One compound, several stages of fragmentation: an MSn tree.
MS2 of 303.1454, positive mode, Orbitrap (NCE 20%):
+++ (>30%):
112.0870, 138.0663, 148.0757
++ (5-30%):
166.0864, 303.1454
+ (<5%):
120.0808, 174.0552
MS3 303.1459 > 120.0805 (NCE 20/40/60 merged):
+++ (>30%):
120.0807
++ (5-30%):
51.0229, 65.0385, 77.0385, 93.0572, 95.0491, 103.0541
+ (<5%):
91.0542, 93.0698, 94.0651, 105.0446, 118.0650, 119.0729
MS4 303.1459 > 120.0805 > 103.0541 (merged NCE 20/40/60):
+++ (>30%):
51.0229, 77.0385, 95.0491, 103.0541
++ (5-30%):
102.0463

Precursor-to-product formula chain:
C15H19N4O3+ -(C7H9N3O3)-> C8H10N+ -(H3N)-> C8H7+
How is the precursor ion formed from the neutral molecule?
[M+H]+
Give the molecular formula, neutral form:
C15H18N4O3
Propose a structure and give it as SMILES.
CCn1ccc(NC(=O)Nc2cccc(CCC(=O)O)c2)n1
